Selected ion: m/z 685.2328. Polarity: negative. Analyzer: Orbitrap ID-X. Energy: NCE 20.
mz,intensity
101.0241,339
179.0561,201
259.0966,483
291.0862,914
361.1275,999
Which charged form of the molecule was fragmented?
[M-H]-
Determine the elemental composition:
C31H42O17
Peak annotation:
361.1275 C19H21O7-; 291.0862 C15H15O6-; 259.0966 C15H15O4-; 179.0561 C6H11O6-; 101.0241 C4H5O3-
Assign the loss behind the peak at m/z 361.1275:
C12H20O10
Molecule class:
Terpene glycosides
To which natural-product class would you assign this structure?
Terpenoids; Monoterpenoids
Propose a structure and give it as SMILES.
CC=C1C(OC2OC(COC3OC(CO)C(O)C(O)C3O)C(O)C(O)C2O)OC=C(C(=O)OC)C1CC(=O)OCCc1ccc(O)cc1
Proposed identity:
Excelside b
